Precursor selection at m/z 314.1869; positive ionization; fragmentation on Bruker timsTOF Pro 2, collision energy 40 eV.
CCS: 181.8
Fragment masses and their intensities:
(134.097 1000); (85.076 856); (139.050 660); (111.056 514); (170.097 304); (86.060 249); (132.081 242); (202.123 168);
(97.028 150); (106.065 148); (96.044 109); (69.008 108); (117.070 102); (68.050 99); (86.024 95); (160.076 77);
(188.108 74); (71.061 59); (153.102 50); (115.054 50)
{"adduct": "[M+H]+", "formula": "C18H23N3O2", "smiles": "CCCc1noc(CCCC(=O)Nc2ccc3c(c2)CCC3)n1"}
